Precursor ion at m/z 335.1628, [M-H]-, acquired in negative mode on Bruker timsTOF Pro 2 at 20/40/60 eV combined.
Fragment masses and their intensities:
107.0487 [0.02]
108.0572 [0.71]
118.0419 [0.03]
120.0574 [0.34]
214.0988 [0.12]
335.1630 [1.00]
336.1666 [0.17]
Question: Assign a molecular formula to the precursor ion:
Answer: C18H19N6O-
Question: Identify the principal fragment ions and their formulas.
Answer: 214.0988 C12H12N3O-; 120.0574 C6H6N3-; 108.0572 C5H6N3-
Question: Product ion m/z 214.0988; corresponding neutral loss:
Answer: C6H7N3
Question: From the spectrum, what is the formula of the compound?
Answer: C18H20N6O
Question: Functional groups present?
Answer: amide; benzene ring; pyrrolidine; pyrazole
Question: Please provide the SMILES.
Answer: Cc1cc(C)n(-c2ccc(C(=O)N3CCCC3c3nc[nH]n3)cc2)n1
